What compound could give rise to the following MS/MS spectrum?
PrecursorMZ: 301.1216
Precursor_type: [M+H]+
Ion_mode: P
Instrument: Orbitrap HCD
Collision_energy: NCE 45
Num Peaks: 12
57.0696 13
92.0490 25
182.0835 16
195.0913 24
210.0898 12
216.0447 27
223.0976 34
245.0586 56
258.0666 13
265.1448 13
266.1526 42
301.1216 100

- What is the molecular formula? C16H17ClN4
- What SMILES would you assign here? CCCCc1ccc(-n2nc3cc(N)c(Cl)cc3n2)cc1
